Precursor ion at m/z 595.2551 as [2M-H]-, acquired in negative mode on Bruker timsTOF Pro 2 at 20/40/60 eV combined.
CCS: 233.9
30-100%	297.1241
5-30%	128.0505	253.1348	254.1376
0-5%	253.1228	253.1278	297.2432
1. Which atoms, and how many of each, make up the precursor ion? C34H35N4O6-
2. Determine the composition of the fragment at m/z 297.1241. C17H17N2O3-
3. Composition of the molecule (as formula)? C17H18N2O3
4. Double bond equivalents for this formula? 10
5. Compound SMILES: CC1CCC(C(=O)O)CN1C(=O)c1cccc2cccnc12
